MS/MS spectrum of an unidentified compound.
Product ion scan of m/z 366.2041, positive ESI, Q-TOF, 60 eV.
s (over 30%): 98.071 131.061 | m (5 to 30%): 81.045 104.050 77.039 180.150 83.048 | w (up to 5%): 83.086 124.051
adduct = [M+H]+
formula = C19H23N7O
smiles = C1CCCCC1c1cc(NC(=O)Cc2ccc(-n3cnnn3)cc2)n(C)n1
